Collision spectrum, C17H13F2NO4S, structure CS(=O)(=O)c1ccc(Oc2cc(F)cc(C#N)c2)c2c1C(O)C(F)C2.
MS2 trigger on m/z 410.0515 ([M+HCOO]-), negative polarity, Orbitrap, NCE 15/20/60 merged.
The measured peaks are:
Mz 44.9977 Int 24; Mz 65.0039 Int 3; Mz 136.0199 Int 21 [C7H3FNO-]; Mz 145.0289 Int 5 [C9H5O2-]; Mz 264.0453 Int 3; Mz 265.0534 Int 8; Mz 344.0378 Int 100
